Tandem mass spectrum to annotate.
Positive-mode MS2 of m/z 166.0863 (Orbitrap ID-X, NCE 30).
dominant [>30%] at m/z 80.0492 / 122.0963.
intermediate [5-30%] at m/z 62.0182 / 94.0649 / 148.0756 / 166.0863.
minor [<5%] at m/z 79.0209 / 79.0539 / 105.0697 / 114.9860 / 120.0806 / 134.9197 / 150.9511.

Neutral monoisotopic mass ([M+H]+): 166.0863 - 1.0073 = 165.0790 Da
One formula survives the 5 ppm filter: C9H11NO2, +0.3 ppm off, RDBE 5.
Fragment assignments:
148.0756 C9H10NO+, loss of water (H2O)
122.0963 C8H12N+, loss of carbon dioxide (CO2)
105.0697 C8H9+, loss of CH3NO2
94.0649 C6H8N+, loss of C3H4O2
80.0492 C5H6N+, loss of C4H6O2
Give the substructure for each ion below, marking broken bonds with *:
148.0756 *C(=O)c1cc2n(c1)CCCC2
122.0963 *c1cc2n(c1)CCCC2
Structure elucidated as O=C(O)c1cc2n(c1)CCCC2; its formula is C9H11NO2.
